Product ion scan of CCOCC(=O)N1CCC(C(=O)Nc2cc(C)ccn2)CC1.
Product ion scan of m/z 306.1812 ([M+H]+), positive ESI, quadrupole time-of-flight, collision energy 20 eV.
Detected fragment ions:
30-100%	264.1345 [C13H18N3O3+]
5-30%	112.0755 [C6H10NO+], 125.0710 [C6H9N2O+], 306.1811 [C16H24N3O3+]
Collision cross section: 177.1
